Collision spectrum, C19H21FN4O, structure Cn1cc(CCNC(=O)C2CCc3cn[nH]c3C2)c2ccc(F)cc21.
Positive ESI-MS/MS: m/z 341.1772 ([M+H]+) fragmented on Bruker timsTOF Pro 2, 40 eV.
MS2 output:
30-100%: 121.0765; 176.0876. 5-30%: 161.0641. 0-5%: 94.0656; 149.0702.
Ion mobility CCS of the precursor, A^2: 171.9
